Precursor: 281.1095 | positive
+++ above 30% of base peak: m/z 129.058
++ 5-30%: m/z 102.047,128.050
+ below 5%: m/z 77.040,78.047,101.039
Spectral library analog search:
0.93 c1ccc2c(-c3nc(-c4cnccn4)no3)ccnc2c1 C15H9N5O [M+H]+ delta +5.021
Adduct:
[M+H]+
Molecular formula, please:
C17H13FN2O
Main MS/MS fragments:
128.050 C9H6N+
Connectivity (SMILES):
Cc1ccc(F)c(NC(=O)c2ccc3ncccc3c2)c1
Instrument:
Bruker timsTOF Pro 2
Collision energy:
60 eV
Collision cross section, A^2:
171.5
